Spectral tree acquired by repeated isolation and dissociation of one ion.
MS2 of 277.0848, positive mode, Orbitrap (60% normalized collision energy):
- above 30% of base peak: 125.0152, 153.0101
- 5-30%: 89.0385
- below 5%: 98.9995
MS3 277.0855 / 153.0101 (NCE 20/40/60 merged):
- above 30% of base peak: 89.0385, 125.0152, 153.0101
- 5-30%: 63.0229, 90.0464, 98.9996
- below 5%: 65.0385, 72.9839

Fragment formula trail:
C13H14ClN4O+, minus C5H8N4 gives C8H6ClO+
What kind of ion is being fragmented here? [M+H]+. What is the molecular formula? C13H13ClN4O. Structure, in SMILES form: Cc1cccc(C(=O)N2CCn3cnnc3C2)c1Cl.
